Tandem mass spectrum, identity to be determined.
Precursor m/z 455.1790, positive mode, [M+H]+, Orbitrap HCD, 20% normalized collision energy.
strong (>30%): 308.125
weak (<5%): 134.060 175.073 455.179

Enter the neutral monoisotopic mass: 454.1713
Formula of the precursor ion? C20H23N8O5+
Q: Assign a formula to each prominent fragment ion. 308.125 C15H14N7O+, 175.073 C7H7N6+
Composition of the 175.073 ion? C7H7N6+
Name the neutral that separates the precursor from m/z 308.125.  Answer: C5H9NO4
Which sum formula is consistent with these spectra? C20H22N8O5
Note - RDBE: 14
Likely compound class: Carboxylic acids and derivatives / Amino acids, peptides, and analogues
Which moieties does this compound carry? carboxylic acid, amide, aniline nitrogen, benzene ring, pyrimidine
Q: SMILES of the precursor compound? CN(Cc1cnc2nc(N)nc(N)c2n1)c1ccc(C(=O)NC(CCC(=O)O)C(=O)O)cc1
Assigned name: methotrexate
